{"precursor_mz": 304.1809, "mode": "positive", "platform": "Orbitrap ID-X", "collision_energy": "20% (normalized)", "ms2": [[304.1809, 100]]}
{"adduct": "[M+H]+", "neutral_mass": "303.1735", "formula": "C20H21N3"}
